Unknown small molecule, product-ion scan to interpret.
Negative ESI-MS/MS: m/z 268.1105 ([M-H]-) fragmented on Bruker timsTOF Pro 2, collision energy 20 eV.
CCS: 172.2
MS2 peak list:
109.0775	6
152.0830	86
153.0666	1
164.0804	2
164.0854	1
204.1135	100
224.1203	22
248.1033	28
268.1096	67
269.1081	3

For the [M-H]- case the neutral comes to 268.1105 + 1.0073 = 269.1178 Da.
Entry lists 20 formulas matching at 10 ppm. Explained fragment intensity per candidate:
C12H16FN3O3 +0.8 ppm, 98%
C10H21FNO4P -5.4 ppm, 98%
C11H21ClFNO3 -6.0 ppm, 96%
C10H13F2N7 -8.4 ppm, 89%
Equal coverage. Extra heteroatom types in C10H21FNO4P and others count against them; C12H16FN3O3 stands (+0.8 ppm, RDBE 6).
Explaining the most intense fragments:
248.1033 C12H14N3O3-, loss of hydrogen fluoride (FH)
224.1203 C11H15FN3O-, loss of carbon dioxide (CO2)
204.1135 C11H14N3O-, loss of CHFO2
152.0830 C7H10N3O-, loss of C5H5FO2
109.0775 C6H9N2-, loss of C6H6FNO3
Suggested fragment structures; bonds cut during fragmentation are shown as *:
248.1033 *C1(C(=O)O)CCN(C(=O)c2cnn(CCC)c2)C1
224.1203 *C1(F)CCN(C(=O)c2cnn(CCC)c2)C1
204.1135 *C1(*)CCN(C(=O)c2cnn(CCC)c2)C1
152.0830 *N(*)C(=O)c1cnn(CCC)c1
Everything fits C(=O)(O)C1(F)CCN(C(=O)c2cnn(CCC)c2)C1, a C12H16FN3O3 molecule.
